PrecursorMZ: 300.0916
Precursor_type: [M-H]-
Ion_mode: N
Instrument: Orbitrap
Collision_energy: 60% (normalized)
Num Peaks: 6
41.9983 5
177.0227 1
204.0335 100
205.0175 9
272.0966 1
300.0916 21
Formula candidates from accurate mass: C13H19NO5S (+1.6 ppm), C16H16ClN3O (+2.3 ppm), C14H15N5OS (-2.8 ppm), C15H16N3O2P (+2.9 ppm), C9H18F2N3O4P (-4.7 ppm); 17 CHNOPSFCl formulas within 5 ppm
What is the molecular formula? C16H16ClN3O
Annotated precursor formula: C16H15ClN3O-
Which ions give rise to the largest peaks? 204.0335 C10H7ClN3-, 41.9983 CNO-
Candidate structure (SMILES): C1CCCC1C(=O)Nc1cnc(-c2cccc(Cl)c2)nc1
Chemical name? N-[2-(3-chlorophenyl)pyrimidin-5-yl]cyclopentanecarboxamide
